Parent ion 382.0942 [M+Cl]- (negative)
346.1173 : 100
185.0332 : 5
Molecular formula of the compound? C18H16F3N3O
What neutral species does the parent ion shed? ClH (hydrogen chloride) to 346.1173
Candidate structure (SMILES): Cc1cc(C)cc(NC(=O)Cn2c(C(F)(F)F)nc3ccccc32)c1
What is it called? N-(3,5-dimethylphenyl)-2-[2-(trifluoromethyl)-1H-benzimidazol-1-yl]acetamide
Instrument: Orbitrap ID-X
CE: NCE 20
